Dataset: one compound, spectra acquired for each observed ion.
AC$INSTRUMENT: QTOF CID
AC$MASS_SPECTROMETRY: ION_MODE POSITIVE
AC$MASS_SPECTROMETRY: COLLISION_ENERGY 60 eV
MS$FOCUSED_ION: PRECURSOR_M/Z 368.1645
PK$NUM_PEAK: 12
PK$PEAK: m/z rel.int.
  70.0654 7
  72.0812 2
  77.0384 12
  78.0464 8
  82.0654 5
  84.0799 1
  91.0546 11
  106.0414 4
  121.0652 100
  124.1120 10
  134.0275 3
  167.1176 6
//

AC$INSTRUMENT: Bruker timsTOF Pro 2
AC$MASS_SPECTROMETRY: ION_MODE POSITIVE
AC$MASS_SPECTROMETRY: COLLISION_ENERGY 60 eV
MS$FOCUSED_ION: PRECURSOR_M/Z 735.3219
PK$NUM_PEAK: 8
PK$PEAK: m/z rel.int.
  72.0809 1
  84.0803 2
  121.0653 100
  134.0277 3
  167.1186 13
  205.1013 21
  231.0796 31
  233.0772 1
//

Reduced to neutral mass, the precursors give 367.1572 from 368.1645 as [M+H]+, 367.1573 from 735.3219 as [2M+H]+.
FORMULA: C17H25N3O4S
FRAGMENTS: from the [M+H]+ precursor, 121.0652 C8H9O+; 91.0546 C7H7+; 78.0464 C6H6+; 77.0384 C6H5+; 70.0654 C4H8N+
NAME: N-[(4-methoxyphenyl)methyl]-3-(pyrrolidine-1-sulfonyl)pyrrolidine-1-carboxamide
SMILES: O=C(NCc1ccc(OC)cc1)N1CCC(S(=O)(=O)N2CCCC2)C1
